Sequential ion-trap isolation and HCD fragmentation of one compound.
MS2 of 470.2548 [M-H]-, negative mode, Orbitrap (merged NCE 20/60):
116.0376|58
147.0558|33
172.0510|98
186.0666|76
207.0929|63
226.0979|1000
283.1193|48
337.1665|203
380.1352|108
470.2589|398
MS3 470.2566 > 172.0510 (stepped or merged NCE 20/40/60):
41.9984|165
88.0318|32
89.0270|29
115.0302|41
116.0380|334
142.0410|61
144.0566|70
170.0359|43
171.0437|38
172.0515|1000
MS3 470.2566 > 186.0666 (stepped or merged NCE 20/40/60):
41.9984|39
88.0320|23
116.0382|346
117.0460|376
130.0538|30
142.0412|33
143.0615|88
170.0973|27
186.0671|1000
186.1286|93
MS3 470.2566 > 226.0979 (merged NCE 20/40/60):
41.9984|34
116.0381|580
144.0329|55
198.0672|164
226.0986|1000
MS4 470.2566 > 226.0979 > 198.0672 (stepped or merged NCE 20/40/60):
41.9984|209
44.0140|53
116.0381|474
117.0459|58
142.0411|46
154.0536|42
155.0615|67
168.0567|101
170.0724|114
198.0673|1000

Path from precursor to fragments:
C28H32N5O2- -(C19H26N2O)-> C9H6N3O-
C28H32N5O2- -(C18H24N2O)-> C10H8N3O-
C28H32N5O2- -(C15H20N2O)-> C13H12N3O- -(C2H4)-> C11H8N3O-
formula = C28H33N5O2
smiles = CC1Cc2ccccc2N1C1CCN(C(=O)C2CCCN(C(=O)c3ccc4[nH]ncc4c3)C2)CC1
